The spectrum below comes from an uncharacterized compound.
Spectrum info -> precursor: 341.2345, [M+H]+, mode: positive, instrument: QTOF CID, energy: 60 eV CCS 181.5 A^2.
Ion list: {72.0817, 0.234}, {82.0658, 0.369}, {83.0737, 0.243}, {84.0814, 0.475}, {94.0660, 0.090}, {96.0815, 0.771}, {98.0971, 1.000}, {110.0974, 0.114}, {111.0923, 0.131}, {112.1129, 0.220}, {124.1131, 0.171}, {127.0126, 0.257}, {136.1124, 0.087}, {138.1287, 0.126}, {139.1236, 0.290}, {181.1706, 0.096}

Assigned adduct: [M+H]+. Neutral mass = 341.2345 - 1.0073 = 340.2272 Da.
Candidates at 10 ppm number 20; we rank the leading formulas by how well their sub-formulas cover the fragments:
C17H29FN4O2 -0.7 ppm, 94%
C20H28N4O +2.7 ppm, 94%
C13H25FN10 +7.2 ppm, 94%
In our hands C20H28N4O and C13H25FN10 covered the product ions equally; we went with C20H28N4O (+2.7 ppm, RDBE 9).
Breaking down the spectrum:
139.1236 C8H15N2+, loss of C12H14N2O
98.0971 C6H12N+, loss of C14H17N3O
96.0815 C6H10N+, loss of C14H19N3O
84.0814 C5H10N+, loss of C15H19N3O
82.0658 C5H8N+, loss of C15H21N3O
The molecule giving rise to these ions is C1(C)CN(Cc2nc3ccccc3c(=O)n2C)CCN(C2CCC2)C1 (C20H28N4O).
